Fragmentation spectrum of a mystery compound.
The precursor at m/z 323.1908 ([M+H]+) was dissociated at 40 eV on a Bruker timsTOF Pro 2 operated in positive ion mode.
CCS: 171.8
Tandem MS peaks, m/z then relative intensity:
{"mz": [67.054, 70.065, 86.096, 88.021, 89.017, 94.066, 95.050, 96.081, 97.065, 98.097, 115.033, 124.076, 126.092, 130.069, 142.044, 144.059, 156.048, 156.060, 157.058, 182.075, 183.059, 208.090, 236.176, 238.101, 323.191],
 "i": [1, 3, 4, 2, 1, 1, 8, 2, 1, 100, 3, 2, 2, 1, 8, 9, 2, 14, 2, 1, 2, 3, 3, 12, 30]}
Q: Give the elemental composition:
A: C16H26N4OS
Q: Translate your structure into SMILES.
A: CCc1nsc(N2CC3COCC3(CN3CCCCC3)C2)n1
